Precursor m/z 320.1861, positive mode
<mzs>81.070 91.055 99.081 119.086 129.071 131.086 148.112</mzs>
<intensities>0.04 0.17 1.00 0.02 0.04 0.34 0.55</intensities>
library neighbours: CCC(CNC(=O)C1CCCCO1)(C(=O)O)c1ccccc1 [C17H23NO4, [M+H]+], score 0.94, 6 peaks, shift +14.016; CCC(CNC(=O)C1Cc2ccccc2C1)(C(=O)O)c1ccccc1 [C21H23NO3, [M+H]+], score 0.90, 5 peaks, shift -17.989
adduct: [M+H]+
candidate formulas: C18H25NO4 (+1.5 ppm), C16H27F2NOS (+2.1 ppm), C13H26ClN5O2 (+4.1 ppm), C12H26N5O3P (+4.7 ppm); 21 CHNOPSFCl formulas within 10 ppm
formula: C18H25NO4
fragments: 148.112 C10H14N+; 131.086 C10H11+; 99.081 C6H11O+
name: 2-{[(3,5-dimethyloxolan-2-yl)formamido]methyl}-2-phenylbutanoic acid
smiles: CC1CC(C)C(C(=O)NCC(CC)(C(=O)O)c2ccccc2)O1
instrument: Bruker timsTOF Pro 2
collision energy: 40 eV
ccs: 257.1
